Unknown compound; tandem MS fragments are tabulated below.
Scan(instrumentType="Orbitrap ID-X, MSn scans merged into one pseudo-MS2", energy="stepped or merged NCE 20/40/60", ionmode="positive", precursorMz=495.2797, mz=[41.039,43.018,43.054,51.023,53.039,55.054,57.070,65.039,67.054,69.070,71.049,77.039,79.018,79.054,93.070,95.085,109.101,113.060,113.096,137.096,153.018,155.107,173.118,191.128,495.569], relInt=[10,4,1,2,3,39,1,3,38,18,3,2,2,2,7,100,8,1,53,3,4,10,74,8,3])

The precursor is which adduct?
[M+H]+
Formula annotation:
C23H42O11
Write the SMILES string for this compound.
CCC(C)C(CC(O)CC(=O)O)OC(=O)CC(O)CC(OC1OC(CO)C(O)C1O)C(C)CC
